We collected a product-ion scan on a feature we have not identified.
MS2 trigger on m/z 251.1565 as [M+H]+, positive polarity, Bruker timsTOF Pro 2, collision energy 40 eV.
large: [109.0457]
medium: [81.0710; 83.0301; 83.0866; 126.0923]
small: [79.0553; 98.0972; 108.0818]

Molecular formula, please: C14H19FN2O
Propose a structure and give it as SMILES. c1ccc(CNC(=O)C2CCCC(N)C2)cc1F
